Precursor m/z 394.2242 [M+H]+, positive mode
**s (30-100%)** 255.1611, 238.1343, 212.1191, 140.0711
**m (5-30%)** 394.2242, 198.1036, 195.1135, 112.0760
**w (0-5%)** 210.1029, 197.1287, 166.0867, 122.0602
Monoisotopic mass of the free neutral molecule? 393.2165. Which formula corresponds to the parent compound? C22H27N5O2. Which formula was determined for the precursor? C22H28N5O2+. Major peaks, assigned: 255.1611 C15H19N4+, 238.1343 C15H16N3+, 140.0711 C7H10NO2+. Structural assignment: CN1CCC(C(=O)N2CCCN(c3ccc(-c4ccccc4)nn3)CC2)CC1=O. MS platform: Bruker timsTOF Pro 2. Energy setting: 40 eV. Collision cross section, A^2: 186.4.
